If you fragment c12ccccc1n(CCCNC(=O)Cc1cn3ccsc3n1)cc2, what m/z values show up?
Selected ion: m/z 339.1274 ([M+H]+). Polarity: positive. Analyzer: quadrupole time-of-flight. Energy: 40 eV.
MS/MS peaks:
111.002 4
130.066 18 C9H8N+
132.082 14 C9H10N+
137.018 100 C6H5N2S+
158.061 3
158.097 6 C11H12N+
164.029 3 C7H6N3S+
165.013 32 C7H5N2OS+
194.039 12 C8H8N3OS+
201.103 4 C12H13N2O+
222.070 12 C10H12N3OS+
222.116 9
321.117 2 C18H17N4S+
